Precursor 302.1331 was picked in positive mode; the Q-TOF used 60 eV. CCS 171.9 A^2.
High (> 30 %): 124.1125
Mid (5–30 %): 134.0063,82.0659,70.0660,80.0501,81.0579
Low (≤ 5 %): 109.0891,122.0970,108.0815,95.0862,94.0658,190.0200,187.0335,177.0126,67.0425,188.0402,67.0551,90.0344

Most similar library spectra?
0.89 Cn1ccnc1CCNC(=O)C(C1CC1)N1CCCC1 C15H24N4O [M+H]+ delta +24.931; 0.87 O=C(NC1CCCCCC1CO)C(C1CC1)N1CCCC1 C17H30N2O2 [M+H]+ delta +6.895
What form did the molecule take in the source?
[M+H]+
Anyone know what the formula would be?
C16H19N3OS
Peak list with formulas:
134.0063 C7H4NS+, 124.1125 C8H14N+, 109.0891 C7H11N+, 82.0659 C5H8N+, 81.0579 C5H7N+, 80.0501 C5H6N+, 70.0660 C4H8N+
Which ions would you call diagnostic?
70.0660 = pyrrolinium (proline/pyrrolidine immonium)
Output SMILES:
O=C(Nc1nccc2sccc12)C(C1CC1)N1CCCC1
